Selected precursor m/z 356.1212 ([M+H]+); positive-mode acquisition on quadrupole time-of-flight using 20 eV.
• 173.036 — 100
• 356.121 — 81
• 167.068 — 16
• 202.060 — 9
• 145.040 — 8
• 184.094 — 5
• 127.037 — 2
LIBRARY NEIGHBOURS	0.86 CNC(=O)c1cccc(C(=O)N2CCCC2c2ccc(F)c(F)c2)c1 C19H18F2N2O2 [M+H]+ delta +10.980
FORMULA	C19H15F2N3O2
RDBE	13
GROUPS	amide, benzene ring, aryl fluoride
SMILES	O=C(c1n[nH]c(=O)c2ccccc12)N1CC(Cc2ccc(F)c(F)c2)C1
